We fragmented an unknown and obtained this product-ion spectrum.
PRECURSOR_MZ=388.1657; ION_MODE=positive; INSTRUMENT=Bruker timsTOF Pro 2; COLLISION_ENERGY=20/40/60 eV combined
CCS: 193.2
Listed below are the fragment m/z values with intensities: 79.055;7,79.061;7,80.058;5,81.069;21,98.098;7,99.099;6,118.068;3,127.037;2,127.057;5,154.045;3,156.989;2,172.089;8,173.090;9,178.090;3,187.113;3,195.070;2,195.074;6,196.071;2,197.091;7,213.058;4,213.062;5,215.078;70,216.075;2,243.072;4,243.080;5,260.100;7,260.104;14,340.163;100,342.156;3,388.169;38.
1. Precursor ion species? [M+H]+
2. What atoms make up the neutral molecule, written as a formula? C18H24F3N3OS
3. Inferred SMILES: CSC1CCCC(NC(=O)C2CCc3nc(C)nc(C(F)(F)F)c3C2)C1
